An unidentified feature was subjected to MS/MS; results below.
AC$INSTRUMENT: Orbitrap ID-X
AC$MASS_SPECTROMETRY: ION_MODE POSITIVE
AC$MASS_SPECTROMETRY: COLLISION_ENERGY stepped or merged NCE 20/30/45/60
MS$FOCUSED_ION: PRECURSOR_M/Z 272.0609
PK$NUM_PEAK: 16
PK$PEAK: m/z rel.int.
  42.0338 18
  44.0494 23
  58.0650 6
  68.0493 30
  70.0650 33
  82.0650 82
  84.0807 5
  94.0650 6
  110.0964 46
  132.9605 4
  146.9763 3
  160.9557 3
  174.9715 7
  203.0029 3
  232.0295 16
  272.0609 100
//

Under [M+H]+, neutral M equals 272.0609 - 1.0073 = 271.0536 Da.
Only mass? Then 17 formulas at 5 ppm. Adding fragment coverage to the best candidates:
C8H12ClF2N3O3 +0.4 ppm, 98%
C7H12F2N3O4P +1.0 ppm, 99%
C13H15Cl2NO +2.0 ppm, 100%
C12H15ClNO2P +2.7 ppm, 100%
C8H14FNO6S +3.8 ppm, 100%
Result: C13H15Cl2NO (+2.0 ppm, RDBE 6). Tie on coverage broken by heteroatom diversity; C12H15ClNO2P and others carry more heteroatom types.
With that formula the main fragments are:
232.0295 C10H12Cl2NO+, loss of C3H4
174.9715 C7H5Cl2O+, loss of C6H11N
110.0964 C7H12N+, loss of C6H4Cl2O
82.0650 C5H8N+, loss of C8H8Cl2O
70.0650 C4H8N+, loss of C9H8Cl2O
68.0493 C4H6N+, loss of C9H10Cl2O
58.0650 C3H8N+, loss of C10H8Cl2O
44.0494 C2H6N+, loss of C11H10Cl2O
42.0338 C2H4N+, loss of C11H12Cl2O
Record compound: Clorgiline [C13H15Cl2NO] C#CCN(C)CCCOc1ccc(Cl)cc1Cl
